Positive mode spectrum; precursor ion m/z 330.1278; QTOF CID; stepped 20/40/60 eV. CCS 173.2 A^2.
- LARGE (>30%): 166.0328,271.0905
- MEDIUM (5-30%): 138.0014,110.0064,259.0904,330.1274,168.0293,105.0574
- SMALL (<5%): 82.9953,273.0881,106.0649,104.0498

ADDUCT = [M+H]+
FORMULA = C17H19N3O2S
FRAGMENTS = 271.0905 C15H15N2OS+; 259.0904 C14H15N2OS+; 166.0328 C8H8NOS+; 138.0014 C6H4NOS+; 110.0064 C5H4NS+
SMILES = CCSc1ccc(C(=O)Nc2ccc(CNC(C)=O)cc2)cn1
